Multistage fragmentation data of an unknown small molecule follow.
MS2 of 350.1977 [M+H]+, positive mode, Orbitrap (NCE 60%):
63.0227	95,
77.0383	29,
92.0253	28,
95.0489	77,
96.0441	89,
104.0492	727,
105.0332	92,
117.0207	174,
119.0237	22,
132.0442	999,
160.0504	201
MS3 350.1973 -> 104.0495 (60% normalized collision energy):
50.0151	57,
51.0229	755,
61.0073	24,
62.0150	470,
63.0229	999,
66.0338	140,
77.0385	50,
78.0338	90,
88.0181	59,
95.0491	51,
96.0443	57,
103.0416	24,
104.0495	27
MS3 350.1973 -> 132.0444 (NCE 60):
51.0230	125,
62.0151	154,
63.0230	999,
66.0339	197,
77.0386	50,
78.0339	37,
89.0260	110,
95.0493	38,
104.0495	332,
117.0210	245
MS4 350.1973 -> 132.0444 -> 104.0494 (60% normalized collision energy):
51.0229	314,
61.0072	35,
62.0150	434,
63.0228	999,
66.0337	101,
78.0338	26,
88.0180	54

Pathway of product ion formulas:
C20H24N5O+ -(C13H18N4O)-> C7H6N+
- Formula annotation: C20H23N5O
- Resolved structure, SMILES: Cc1cccc(N2CCN(C(=O)c3ccc4c(c3)nnn4C)CC2)c1C
